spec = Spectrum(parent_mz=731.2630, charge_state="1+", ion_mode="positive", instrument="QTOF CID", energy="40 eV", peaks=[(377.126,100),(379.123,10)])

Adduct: [2M+Na]+
Formula: C15H22N4O4S
